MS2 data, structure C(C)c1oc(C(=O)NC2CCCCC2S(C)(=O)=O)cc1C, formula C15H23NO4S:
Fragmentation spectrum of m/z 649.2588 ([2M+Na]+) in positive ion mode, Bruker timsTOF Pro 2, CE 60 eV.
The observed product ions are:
137.060   14%
154.087   10%
234.149   24%
256.131   26%
336.124   100%
